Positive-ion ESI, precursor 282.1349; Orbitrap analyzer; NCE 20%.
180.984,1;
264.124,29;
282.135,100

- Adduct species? [M+H]+
- Provide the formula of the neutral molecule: C15H15N5O
- Which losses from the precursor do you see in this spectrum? H2O (water) to 264.124
- Write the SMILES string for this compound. Cc1nc(C(=O)Nc2cc3n(n2)CCCC3)ccc1C#N
